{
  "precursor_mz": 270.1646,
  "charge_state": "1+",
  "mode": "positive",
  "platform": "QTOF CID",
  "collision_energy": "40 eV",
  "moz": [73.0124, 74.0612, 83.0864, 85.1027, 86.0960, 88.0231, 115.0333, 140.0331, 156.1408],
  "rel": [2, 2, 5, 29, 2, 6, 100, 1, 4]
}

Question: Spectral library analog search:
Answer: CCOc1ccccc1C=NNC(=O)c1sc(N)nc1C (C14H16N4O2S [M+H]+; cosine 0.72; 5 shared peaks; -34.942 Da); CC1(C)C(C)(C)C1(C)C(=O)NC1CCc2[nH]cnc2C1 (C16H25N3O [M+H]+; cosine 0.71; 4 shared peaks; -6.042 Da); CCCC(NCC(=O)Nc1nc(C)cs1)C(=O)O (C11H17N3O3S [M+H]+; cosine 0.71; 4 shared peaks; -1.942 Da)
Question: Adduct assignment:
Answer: [M+H]+
Question: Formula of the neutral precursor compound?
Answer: C13H23N3OS
Question: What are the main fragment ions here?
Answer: 115.0333 C4H7N2S+; 85.1027 C6H13+; 83.0864 C6H11+
Question: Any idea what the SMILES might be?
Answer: CCc1nnc(C(=O)N(CC)CC(CC)CC)s1
